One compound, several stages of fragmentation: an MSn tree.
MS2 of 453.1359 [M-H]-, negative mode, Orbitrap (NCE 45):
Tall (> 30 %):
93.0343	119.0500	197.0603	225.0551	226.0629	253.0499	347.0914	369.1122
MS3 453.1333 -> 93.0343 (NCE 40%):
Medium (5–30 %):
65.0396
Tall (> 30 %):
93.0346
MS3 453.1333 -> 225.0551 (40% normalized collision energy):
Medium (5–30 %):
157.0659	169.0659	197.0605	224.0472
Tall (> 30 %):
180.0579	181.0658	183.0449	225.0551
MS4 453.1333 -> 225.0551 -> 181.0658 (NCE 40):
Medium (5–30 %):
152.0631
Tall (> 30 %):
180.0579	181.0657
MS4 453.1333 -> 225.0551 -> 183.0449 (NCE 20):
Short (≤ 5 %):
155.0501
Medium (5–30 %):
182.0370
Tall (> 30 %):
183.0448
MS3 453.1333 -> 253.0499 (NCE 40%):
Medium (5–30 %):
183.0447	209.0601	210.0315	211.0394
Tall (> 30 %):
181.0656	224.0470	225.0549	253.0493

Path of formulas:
C28H21O6- -(C22H16O5)-> C6H5O-
C28H21O6- -(C14H12O3)-> C14H9O3- -(CO2)-> C13H9O-
C28H21O6- -(C14H12O3)-> C14H9O3- -(C2H2O)-> C12H7O2-
C28H21O6- -(C13H12O2)-> C15H9O4-
1. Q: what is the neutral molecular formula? C28H22O6
2. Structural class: Phenylpropanoids and polyketides / 2-arylbenzofuran flavonoids
3. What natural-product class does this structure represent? Shikimates and Phenylpropanoids > Stilbenoids
4. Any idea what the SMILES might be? Oc1ccc(C=Cc2cc(O)cc3c2C(c2cc(O)cc(O)c2)C(c2ccc(O)cc2)O3)cc1
5. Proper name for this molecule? Epsilon-viniferin
